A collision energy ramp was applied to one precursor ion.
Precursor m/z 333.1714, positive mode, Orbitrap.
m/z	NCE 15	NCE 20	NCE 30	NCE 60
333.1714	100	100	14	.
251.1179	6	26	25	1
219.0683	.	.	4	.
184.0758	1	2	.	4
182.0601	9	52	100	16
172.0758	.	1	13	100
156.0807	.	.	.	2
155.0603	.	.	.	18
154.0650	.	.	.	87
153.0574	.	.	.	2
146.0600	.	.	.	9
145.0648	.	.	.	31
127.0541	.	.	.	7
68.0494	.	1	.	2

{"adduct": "[M+H]+", "formula": "C20H20N4O", "smiles": "Cc1cnn(C2CCN(C(=O)c3cncc(-c4ccccc4)c3)C2)c1"}
